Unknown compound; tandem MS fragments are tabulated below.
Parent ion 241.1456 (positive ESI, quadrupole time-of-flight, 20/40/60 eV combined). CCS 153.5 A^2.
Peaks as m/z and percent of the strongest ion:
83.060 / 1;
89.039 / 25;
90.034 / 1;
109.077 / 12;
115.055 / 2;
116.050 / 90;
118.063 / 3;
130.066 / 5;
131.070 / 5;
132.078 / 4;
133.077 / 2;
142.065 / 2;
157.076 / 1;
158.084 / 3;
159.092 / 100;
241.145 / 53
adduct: [M+H-H2O]+
neutral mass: 258.1481
precursor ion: C14H17N4+
fragments: 159.092 C10H11N2+; 116.050 C8H6N+; 89.039 C7H5+
formula: C14H18N4O
rdbe: 8
groups: amide; aniline nitrogen; benzene ring; pyrazole
smiles: Cc1[nH]ncc1C(=O)NC(C)CNc1ccccc1
